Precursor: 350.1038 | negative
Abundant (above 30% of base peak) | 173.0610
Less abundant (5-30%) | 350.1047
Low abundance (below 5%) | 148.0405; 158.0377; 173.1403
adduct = [M-H]-
neutral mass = 351.1107
formula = C20H17NO5
fragments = 173.0610 C11H9O2-, 158.0377 C10H6O2-
groups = amide, benzene ring
smiles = CCc1ccc2oc(C(=O)NCc3ccc4c(c3)OCO4)cc(=O)c2c1
name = N-[(1,3-dioxaindan-5-yl)methyl]-6-ethyl-4-oxo-4H-chromene-2-carboxamide
instrument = Bruker timsTOF Pro 2
collision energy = 20 eV
ccs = 193.6
